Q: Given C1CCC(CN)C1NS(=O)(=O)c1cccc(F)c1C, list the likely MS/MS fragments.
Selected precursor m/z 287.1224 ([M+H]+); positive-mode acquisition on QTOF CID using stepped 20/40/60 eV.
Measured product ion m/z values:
287.123[100] C13H20FN2O2S+ | 270.097[25] C13H17FNO2S+ | 202.034[13] C8H9FNO2S+ | 190.034[7] C7H9FNO2S+ | 173.007[12] C7H6FO2S+ | 109.045[49] C7H6F+ | 98.097[13] C6H12N+ | 83.030[9] | 81.070[22] C6H9+ | 79.055[6]
